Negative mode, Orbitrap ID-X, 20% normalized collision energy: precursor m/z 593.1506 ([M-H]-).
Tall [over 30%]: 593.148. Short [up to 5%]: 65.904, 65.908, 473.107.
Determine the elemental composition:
C27H30O15
Which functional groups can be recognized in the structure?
phenol; alcohol; benzene ring
Output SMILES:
O=c1cc(-c2ccc(O)cc2)oc2c(C3OC(CO)C(O)C(O)C3O)c(O)c(C3OC(CO)C(O)C(O)C3O)c(O)c12
Identify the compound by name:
Vicenin 2
Known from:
Passiflora incarnata, Citrus reticulata, Citrus deliciosa, among others
